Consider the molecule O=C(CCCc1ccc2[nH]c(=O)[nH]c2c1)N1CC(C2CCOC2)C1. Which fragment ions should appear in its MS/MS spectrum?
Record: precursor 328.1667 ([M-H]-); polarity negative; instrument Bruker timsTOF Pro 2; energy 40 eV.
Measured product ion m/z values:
146.0488:58 147.0565:35 159.0558:12 171.0576:7 172.0644:9 173.0727:57 187.0872:5 201.0672:11 230.0943:81 232.1079:2 328.1691:100
Ion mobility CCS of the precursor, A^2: 176.0
